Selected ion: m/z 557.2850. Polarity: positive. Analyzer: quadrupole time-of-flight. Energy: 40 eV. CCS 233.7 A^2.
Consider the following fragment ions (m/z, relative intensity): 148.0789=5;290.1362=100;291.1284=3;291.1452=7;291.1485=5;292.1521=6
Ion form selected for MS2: [2M+Na]+
Uncharged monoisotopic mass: 267.1471
Which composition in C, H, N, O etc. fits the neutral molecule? C14H21NO4
Formula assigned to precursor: C28H42N2NaO8+
Main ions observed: 290.1362 C14H21NNaO4+
